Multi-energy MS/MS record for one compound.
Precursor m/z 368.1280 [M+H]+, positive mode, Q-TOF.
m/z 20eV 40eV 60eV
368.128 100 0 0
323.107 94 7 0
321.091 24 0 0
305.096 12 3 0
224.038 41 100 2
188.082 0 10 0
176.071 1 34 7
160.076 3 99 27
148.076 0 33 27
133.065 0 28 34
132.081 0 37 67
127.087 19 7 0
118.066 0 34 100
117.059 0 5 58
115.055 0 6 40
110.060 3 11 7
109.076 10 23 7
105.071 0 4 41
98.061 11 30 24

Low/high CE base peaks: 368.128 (C16H22N3O5S+) / 118.066 (C8H8N+).
Peak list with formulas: 323.107 C15H19N2O4S+; 321.091 C15H17N2O4S+; 305.096 C15H17N2O3S+; 224.038 C10H10NO3S+; 160.076 C10H10NO+; 148.076 C9H10NO+; 132.081 C9H10N+; 127.087 C6H11N2O+
Suggest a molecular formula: C16H21N3O5S
Predicted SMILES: NC(=O)C1(O)CCN(S(=O)(=O)c2ccc3c(c2)CCCC(=O)N3)CC1
Identify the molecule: 4-hydroxy-1-[(2-oxo-2,3,4,5-tetrahydro-1H-1-benzazepin-7-yl)sulfonyl]piperidine-4-carboxamide
